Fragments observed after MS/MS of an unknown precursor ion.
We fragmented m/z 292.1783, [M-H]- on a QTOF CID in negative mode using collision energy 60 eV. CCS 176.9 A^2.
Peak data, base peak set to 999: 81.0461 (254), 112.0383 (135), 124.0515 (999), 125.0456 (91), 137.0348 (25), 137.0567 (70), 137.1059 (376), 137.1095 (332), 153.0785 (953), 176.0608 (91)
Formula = C14H23N5O2
Smiles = CC1CCC(NC(=O)NCc2n[nH]c(=O)n2C2CC2)CC1
